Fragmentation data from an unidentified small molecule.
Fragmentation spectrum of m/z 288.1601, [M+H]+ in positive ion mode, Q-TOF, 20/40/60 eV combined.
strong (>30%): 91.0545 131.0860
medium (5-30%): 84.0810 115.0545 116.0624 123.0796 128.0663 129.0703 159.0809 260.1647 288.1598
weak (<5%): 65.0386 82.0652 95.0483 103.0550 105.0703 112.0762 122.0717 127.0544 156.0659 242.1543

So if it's [M+H]+, the molecule itself is 288.1601 - 1.0073 = 287.1528 Da.
There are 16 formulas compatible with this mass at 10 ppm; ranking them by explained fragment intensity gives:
C17H21NO3 +2.4 ppm, 93%
C10H18FN7O2 +7.7 ppm, 90%
C15H18FN5 -6.3 ppm, 87%
Most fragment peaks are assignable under C17H21NO3, so it is kept (+2.4 ppm, RDBE 8).
Given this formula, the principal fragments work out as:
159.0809 C11H11O+, loss of C6H11NO2
131.0860 C10H11+, loss of C7H11NO3
129.0703 C10H9+, loss of C7H13NO3
116.0624 C9H8+, loss of C8H14NO3
115.0545 C9H7+, loss of C8H15NO3
91.0545 C7H7+, loss of C10H15NO3
84.0810 C5H10N+, loss of C12H12O3
Substructure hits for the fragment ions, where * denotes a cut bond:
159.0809 *C(=O)C1(c2ccccc2C)CC1
131.0860 *C1(c2ccccc2C)CC1
129.0703 *C1(c2ccccc2C)CC1
116.0624 *c1ccccc1C1(*)CC1
Identified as 3-methyl-1-[1-(2-methylphenyl)cyclopropanecarbonyl]pyrrolidine-3-carboxylic acid (C17H21NO3); SMILES: O=C(N1CCC(C)(C(=O)O)C1)C1(c2ccccc2C)CC1
